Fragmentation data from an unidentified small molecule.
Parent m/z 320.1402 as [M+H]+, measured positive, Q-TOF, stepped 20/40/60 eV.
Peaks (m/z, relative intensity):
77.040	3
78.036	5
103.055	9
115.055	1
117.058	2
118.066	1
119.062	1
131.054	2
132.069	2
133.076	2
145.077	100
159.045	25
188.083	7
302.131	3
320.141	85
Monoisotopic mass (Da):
319.1321
Deduce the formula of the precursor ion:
C19H18N3O2+
Identify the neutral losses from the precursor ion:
H2O (water) to 302.131
Formula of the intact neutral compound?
C19H17N3O2
Which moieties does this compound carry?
amide; benzene ring; pyridine; furan; imidazole
SMILES:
Cc1c(C(=O)NCCc2cn3ccccc3n2)oc2ccccc12
